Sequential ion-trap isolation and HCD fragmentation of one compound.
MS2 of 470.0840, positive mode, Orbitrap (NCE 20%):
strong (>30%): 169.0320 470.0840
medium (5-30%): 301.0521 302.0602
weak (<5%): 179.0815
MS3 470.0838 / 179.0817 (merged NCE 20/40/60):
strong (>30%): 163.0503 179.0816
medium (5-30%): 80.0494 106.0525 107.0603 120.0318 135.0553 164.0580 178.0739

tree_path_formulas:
C22H20N3O5S2+, minus C13H9NO3S2 gives C9H11N2O2+
adduct	[M+H]+
formula	C22H19N3O5S2
smiles	COc1cc2ncn(-c3cc(OCc4ccccc4S(C)(=O)=O)c(C#N)s3)c2cc1OC
